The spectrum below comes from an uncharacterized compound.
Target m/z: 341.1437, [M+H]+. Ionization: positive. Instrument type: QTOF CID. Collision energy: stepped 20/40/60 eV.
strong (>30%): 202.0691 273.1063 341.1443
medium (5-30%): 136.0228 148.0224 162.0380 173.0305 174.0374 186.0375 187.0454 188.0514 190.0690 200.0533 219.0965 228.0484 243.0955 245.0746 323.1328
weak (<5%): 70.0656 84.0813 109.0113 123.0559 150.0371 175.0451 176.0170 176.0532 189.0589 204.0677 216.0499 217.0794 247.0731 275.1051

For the [M+H]+ case the neutral comes to 341.1437 - 1.0073 = 340.1364 Da.
Elemental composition C18H20N4OS (+1.9 ppm, RDBE 11), picked from 59 formulas within 10 ppm.
Given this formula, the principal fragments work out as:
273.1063 C15H17N2OS+, loss of C3H4N2
245.0746 C13H13N2OS+, loss of C5H8N2
202.0691 C12H12NS+, loss of C6H9N3O
190.0690 C11H12NS+, loss of C7H9N3O
187.0454 C11H9NS+, loss of C7H12N3O
174.0374 C10H8NS+, loss of C8H13N3O
148.0224 C8H6NS+, loss of C10H15N3O
Substructure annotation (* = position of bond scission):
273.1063 *CCC(=O)N1CCCC(c2nc3ccccc3s2)C1
245.0746 *C(=O)N1CCCC(c2nc3ccccc3s2)C1
202.0691 *CCCC(C*)c1nc2ccccc2s1
148.0224 *C(*)c1nc2ccccc2s1
It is 1-[3-(1,3-benzothiazol-2-yl)piperidin-1-yl]-3-(1H-imidazol-1-yl)propan-1-one, C18H20N4OS; SMILES string c1cccc2nc(C3CCCN(C(=O)CCn4ccnc4)C3)sc12.
